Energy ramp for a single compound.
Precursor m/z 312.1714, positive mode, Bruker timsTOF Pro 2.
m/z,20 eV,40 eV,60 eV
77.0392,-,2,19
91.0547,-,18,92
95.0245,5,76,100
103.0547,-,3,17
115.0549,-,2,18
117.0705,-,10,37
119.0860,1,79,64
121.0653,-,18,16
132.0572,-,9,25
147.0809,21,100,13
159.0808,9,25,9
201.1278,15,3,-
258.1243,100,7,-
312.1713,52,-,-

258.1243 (C14H16N3O2+) dominates at low energy and 95.0245 (C4H3N2O+) at high energy.
Question: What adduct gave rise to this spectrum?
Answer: [M+H]+
Question: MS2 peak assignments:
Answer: 258.1243 C14H16N3O2+; 159.0808 C11H11O+; 147.0809 C10H11O+; 132.0572 C7H6N3+; 121.0653 C8H9O+; 119.0860 C9H11+; 117.0705 C9H9+; 115.0549 C9H7+
Question: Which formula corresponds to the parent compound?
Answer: C18H21N3O2
Question: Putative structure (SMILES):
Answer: Cc1cccc2c1OCC(NC(=O)c1ccnn1C1CCC1)C2
Question: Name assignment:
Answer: 1-cyclobutyl-N-(8-methyl-3,4-dihydro-2H-1-benzopyran-3-yl)-1H-pyrazole-5-carboxamide
